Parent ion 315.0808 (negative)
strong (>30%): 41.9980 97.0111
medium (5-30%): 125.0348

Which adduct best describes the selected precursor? [M-H]-
Formula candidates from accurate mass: C16H16N2O3S (-0.3 ppm), C16H13F5O (-1.8 ppm), C11H19F2O6P (-2.1 ppm), C17H9FN6 (+2.5 ppm); 33 CHNOPSFCl formulas within 5 ppm
Give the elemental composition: C16H16N2O3S
Peak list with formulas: 97.0111 C5H5S-; 41.9980 CNO-
2D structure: Cc1csc(C(=O)NCc2ccc(-c3c(C)noc3C)o2)c1
Which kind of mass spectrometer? Orbitrap ID-X
Energy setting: NCE 30
